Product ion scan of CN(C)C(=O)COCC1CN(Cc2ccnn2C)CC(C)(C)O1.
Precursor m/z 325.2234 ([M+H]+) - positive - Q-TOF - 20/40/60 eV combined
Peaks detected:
m/z 84.0818 (I 0.02)
m/z 86.0611 (I 0.03)
m/z 95.0610 (I 1.00)
m/z 104.0713 (I 0.02)
m/z 126.0921 (I 0.13)
m/z 146.0820 (I 0.04)
m/z 149.1081 (I 0.04)
m/z 189.1245 (I 0.04)
m/z 229.1552 (I 0.03)
m/z 230.1634 (I 0.11)
m/z 325.2244 (I 0.71)
CCS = 177.2
